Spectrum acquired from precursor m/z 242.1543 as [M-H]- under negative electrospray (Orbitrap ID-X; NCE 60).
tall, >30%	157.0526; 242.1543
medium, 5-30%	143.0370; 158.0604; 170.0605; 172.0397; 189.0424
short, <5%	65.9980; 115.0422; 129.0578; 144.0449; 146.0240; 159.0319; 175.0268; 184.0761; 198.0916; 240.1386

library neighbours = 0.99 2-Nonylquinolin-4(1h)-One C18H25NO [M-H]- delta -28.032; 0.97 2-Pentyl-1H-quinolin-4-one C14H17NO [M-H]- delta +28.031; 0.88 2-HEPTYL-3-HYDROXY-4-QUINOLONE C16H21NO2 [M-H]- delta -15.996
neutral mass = 243.1623
candidate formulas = C6H19F2N7O (-1.4 ppm), C11H21F4N (+2.3 ppm), C16H21NO (-3.0 ppm), C9H18FN7 (+3.3 ppm)
formula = C16H21NO
groups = benzene ring; pyridine
name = 2-heptylquinolin-4(1H)-one
smiles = CCCCCCCc1cc(=O)c2ccccc2[nH]1
